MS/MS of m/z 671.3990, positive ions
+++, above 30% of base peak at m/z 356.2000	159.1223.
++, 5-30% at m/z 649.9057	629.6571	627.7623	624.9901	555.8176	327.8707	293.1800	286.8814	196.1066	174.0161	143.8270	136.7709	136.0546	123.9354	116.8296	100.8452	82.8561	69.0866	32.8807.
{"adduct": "[2M+H]+", "formula": "C16H25N5O3", "smiles": "C1(C)(C(=O)OC)CN(C(=O)NCCc2nnc3n2CCC3)CC1C", "instrument": "Bruker timsTOF Pro 2", "collision_energy": "40 eV", "ccs": "242.4"}
